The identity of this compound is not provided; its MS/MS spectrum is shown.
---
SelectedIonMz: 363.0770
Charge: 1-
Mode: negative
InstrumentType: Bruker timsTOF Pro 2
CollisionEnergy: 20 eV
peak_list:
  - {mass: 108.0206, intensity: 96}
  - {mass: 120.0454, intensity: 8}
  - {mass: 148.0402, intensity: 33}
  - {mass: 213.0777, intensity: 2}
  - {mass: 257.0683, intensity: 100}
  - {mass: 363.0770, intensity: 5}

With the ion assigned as [M-H]-, the free molecule has mass 363.0770 + 1.0073 = 364.0843.
Mass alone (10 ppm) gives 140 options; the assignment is C15H16N4O5S, error +0.4 ppm, RDBE 10.
Annotated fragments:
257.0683 C12H9N4O3-, loss of C3H6O2S
148.0402 C8H6NO2-, loss of C7H9N3O3S
120.0454 C7H6NO-, loss of C8H9N3O4S
108.0206 C4H2N3O-, loss of C11H13NO4S
Cleaved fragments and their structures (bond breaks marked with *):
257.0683 *n1ccc(NC(=O)Cn2c(=O)oc3ccccc32)n1
148.0402 *Cn1c(=O)oc2ccccc21
108.0206 *C(=O)Nc1ccn(*)n1
Our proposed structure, CS(=O)(=O)CCn1ccc(NC(=O)Cn2c(=O)oc3ccccc32)n1, matches the formula C15H16N4O5S.
